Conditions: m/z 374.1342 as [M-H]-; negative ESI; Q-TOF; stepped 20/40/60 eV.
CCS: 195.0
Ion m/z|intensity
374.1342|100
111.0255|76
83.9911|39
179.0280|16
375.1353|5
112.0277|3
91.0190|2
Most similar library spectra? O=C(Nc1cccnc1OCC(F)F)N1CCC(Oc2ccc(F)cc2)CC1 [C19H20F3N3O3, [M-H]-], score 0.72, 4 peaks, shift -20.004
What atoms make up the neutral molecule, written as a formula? C19H22FN3O2S
Elemental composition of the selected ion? C19H21FN3O2S-
Enter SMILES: C(NC(=O)N1CCC(Oc2ccc(F)cc2)CC1)(c1nccs1)C1CC1
